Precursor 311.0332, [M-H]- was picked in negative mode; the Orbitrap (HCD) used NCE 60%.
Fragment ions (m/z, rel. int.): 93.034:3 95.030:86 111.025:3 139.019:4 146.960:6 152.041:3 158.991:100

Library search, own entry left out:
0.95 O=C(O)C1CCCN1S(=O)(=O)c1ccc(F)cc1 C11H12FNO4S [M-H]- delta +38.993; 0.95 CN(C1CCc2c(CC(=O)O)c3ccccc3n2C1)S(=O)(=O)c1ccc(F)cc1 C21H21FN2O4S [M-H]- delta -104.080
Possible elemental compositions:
C7H12F4N2O5S (+0.5 ppm), C13H13FN2O2S2 (+0.7 ppm), C12H9FN2O7 (+3.5 ppm); 46 CHNOPSFCl formulas within 5 ppm
State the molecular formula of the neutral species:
C13H13FN2O2S2
Peak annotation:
95.030 C6H4F-
In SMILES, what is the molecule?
O=S(=O)(Nc1nc2c(s1)CCCC2)c1ccc(F)cc1
